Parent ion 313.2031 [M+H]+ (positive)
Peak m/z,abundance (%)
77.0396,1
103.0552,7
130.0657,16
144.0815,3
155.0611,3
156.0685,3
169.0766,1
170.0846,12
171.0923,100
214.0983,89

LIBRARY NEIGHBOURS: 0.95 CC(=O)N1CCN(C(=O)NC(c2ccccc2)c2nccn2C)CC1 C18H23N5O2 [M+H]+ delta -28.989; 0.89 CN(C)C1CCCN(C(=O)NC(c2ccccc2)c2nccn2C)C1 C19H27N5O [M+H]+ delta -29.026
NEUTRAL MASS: 312.1950
CANDIDATE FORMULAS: C18H24N4O (+2.6 ppm), C8H25FN10S (-3.3 ppm), C17H28O5 (+6.9 ppm); 19 CHNOPSFCl formulas within 10 ppm
FORMULA: C18H24N4O
FRAGMENTS: 214.0983 C12H12N3O+, 171.0923 C11H11N2+, 170.0846 C11H10N2+
GROUPS: urea, benzene ring, imidazole
SMILES: CN(CC1CCC1)C(=O)NC(c1ccccc1)c1nccn1C
INSTRUMENT: Bruker timsTOF Pro 2
COLLISION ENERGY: 20/40/60 eV combined
CCS: 176.6
